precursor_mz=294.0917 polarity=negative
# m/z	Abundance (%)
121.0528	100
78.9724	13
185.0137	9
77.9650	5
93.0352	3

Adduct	[M-H]-
Neutral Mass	295.0991
Formula	C13H17N3O3S
Groups	methoxy, sulfonamide, benzene ring, pyrazole
Smiles	COc1ccc(S(=O)(=O)NC(C)c2cc[nH]n2)c(C)c1
Instrument	Bruker timsTOF Pro 2
Collision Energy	60 eV
Ccs	180.2
